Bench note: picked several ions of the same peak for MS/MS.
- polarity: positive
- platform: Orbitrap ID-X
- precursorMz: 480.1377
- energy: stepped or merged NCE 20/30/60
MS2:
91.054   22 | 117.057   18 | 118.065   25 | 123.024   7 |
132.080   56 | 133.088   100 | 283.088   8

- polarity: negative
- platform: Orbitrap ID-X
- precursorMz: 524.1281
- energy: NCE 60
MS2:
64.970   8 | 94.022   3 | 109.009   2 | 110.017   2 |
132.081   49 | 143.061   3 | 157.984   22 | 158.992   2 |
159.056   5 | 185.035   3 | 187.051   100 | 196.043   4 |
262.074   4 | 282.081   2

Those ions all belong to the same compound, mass 479.1304 from 480.1377 as [M+H]+; 479.1299 from 524.1281 as [M+HCOO]-.
Formula	C25H22FN3O4S
Fragments	from the [M+H]+ precursor, 133.088 C9H11N+; 132.080 C9H10N+; 118.065 C8H8N+; 117.057 C8H7N+; 91.054 C7H7+
Smiles	c1cccc2c1CC(C)N2S(=O)(=O)c1ccc(F)c(C(=O)Nc2ccc3c(c2)CCC(=O)N3)c1
